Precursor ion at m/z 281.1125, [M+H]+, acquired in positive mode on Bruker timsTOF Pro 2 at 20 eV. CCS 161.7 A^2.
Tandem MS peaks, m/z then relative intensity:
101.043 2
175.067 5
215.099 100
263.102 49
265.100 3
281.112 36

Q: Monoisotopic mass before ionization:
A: 280.1046
Q: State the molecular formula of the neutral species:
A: C14H17FN2OS
Q: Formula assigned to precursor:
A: C14H18FN2OS+
Q: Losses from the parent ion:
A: H2O (water) to 263.102
Q: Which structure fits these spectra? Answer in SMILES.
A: C(SC)C(C)(O)CNc1ccc2ccc(F)cc2n1
